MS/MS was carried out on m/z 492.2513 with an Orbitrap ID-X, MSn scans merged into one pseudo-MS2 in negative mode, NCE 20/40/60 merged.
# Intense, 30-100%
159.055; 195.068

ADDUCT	[M-H]-
NEUTRAL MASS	493.2590
FORMULA	C29H31N7O
PRECURSOR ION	C29H30N7O-
SMILES	c1ccc(-n2nc3c(N4CCC(C(=O)NCCc5c[nH]c6ccccc56)CC4)nnc(C)c3c2C)cc1
NAME	1-{3,4-DIMETHYL-2-PHENYL-2H-PYRAZOLO[3,4-D]PYRIDAZIN-7-YL}-N-[2-(1H-INDOL-3-YL)ETHYL]PIPERIDINE-4-CARBOXAMIDE
